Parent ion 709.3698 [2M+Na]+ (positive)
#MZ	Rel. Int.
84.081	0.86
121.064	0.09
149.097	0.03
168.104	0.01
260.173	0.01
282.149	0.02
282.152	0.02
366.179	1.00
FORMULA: C19H25N3O3
FRAGMENTS: 366.179 C19H25N3NaO3+; 121.064 C8H9O+; 84.081 C5H10N+
SMILES: COc1ccc(CC(C)C(=O)N2CCCCC2c2noc(C)n2)cc1
INSTRUMENT: Bruker timsTOF Pro 2
COLLISION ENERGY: 60 eV
CCS: 251.3
